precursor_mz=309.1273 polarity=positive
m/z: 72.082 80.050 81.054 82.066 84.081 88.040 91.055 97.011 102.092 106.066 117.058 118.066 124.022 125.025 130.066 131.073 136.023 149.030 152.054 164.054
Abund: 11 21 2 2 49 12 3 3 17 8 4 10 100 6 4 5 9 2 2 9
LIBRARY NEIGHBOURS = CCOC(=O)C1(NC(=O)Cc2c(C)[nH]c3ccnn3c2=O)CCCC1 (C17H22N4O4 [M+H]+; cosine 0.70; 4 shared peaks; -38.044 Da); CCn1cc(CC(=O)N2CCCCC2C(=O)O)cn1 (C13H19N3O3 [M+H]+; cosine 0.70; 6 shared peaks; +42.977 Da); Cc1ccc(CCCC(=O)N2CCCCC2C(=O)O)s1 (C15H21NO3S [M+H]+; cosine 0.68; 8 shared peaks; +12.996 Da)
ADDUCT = [M+H]+
NEUTRAL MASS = 308.1195
FORMULA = C15H20N2O3S
SMILES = CCCC(NCC(=O)N1CCSc2ccccc21)C(=O)O
INSTRUMENT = Bruker timsTOF Pro 2
COLLISION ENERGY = 60 eV
CCS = 172.6
